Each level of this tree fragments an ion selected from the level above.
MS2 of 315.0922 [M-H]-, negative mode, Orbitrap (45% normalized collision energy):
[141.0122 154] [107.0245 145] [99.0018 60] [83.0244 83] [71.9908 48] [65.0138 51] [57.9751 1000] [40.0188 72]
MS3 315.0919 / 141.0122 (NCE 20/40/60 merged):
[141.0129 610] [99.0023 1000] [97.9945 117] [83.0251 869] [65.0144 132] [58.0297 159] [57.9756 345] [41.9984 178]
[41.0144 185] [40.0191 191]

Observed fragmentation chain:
C15H15N4O2S-, minus C10H10N2O gives C5H5N2OS-
Formula	C15H16N4O2S
Smiles	CC(=O)Nc1nc(C(=O)Nc2ccc3c(c2)N(C)CC3)cs1
